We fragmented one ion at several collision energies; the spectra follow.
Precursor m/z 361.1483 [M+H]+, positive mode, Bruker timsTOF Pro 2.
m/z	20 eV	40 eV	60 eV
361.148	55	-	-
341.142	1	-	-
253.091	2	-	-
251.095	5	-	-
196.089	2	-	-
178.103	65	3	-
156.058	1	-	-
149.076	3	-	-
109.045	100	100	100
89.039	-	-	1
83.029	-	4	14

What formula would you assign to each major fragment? 178.103 C11H13FN+; 109.045 C7H6F+. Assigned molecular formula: C20H22ClFN2O. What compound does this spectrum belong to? N-(2-chloro-4,6-dimethylphenyl)-2-{cyclopropyl[(4-fluorophenyl)methyl]amino}acetamide. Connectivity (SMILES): C(C(=O)Nc1c(C)cc(C)cc1Cl)N(Cc1ccc(F)cc1)C1CC1.
